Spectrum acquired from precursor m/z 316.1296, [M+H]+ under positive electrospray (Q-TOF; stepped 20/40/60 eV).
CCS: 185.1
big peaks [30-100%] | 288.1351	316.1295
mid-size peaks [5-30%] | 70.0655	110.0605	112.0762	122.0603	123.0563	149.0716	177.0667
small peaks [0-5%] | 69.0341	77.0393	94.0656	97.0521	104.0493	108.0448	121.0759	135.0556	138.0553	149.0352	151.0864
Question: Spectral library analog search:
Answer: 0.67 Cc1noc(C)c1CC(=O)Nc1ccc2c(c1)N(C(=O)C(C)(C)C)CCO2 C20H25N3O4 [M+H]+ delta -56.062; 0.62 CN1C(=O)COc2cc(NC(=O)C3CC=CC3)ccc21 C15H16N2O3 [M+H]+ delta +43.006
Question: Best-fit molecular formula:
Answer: C16H17N3O4
Question: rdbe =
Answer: 10
Question: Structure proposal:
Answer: o1nc(C)c(CC(=O)Nc2ccc3c(c2)NC(=O)C(C)O3)c1C
